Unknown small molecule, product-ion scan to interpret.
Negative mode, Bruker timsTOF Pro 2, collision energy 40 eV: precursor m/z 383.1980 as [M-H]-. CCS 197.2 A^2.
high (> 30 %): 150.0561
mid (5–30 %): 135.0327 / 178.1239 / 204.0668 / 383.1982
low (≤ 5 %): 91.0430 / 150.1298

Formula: C22H28N2O4
Name: methyl 3-{3-[(adamantan-1-yl)formamido]propanamido}benzoate
Smiles: COC(=O)c1cccc(NC(=O)CCNC(=O)C23CC4CC(CC(C4)C2)C3)c1
